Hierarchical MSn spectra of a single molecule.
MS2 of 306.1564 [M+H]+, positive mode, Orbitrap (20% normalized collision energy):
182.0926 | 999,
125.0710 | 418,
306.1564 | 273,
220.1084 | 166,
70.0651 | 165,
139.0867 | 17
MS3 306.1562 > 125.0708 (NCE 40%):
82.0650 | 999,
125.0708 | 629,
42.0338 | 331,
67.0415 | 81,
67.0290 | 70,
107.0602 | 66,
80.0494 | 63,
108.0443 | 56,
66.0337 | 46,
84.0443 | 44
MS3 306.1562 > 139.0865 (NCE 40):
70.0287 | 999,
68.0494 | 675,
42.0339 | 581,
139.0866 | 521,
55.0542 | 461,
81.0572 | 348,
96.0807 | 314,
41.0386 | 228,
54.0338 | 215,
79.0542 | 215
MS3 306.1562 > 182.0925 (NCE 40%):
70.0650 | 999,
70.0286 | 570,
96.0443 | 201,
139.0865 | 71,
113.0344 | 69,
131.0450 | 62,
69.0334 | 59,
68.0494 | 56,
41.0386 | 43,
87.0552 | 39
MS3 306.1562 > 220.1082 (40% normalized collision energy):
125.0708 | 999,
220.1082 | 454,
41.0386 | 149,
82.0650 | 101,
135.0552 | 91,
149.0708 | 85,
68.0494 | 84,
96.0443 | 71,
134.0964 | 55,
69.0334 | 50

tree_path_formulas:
C14H20N5O3+ -(C8H11N3O2)-> C6H9N2O+
C14H20N5O3+ -(C7H9N3O2)-> C7H11N2O+
C14H20N5O3+ -(C6H8N2O)-> C8H12N3O2+
C14H20N5O3+ -(C3H6N2O)-> C11H14N3O2+
1. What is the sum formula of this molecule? C14H19N5O3
2. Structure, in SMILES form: Cc1cc(C)nc(OC2CCN(C(=O)N3CCNC3=O)C2)n1
